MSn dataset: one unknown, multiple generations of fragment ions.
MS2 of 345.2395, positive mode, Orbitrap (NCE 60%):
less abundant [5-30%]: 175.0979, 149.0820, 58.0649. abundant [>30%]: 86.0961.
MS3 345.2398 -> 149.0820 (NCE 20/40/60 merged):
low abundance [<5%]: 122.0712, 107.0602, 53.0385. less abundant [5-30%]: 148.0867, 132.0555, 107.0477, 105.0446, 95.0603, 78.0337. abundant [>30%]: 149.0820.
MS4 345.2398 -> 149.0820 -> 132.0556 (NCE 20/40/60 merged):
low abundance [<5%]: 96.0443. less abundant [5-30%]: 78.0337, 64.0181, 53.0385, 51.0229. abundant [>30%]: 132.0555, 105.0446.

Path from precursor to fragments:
C18H29N6O+ -(C11H20N2O)-> C7H9N4+ -(H3N)-> C7H6N3+
- Which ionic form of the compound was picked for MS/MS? [M+H]+
- What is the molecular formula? C18H28N6O
- Structure, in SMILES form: CCN(CC)CC(=O)NCC1CC(Nc2ncnc3cc(C)[nH]c23)C1
